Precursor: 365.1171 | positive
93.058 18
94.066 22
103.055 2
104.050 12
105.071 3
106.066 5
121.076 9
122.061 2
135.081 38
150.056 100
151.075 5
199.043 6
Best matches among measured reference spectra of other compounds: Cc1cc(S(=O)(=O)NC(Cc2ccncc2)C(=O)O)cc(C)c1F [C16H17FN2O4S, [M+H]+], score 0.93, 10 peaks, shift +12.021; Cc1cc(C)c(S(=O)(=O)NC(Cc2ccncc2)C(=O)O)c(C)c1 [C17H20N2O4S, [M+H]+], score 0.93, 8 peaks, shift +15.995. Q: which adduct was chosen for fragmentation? [M+H]+. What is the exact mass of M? 364.1093. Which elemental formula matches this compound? C17H20N2O5S. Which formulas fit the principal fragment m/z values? 150.056 C8H8NO2+, 135.081 C9H11O+, 94.066 C6H8N+. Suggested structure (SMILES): n1ccc(CC(NS(=O)(=O)c2cc(C)c(OC)cc2C)C(=O)O)cc1. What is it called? 2-(4-methoxy-2,5-dimethylbenzenesulfonamido)-3-(pyridin-4-yl)propanoic acid. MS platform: Bruker timsTOF Pro 2. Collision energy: 40 eV. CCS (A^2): 188.3.
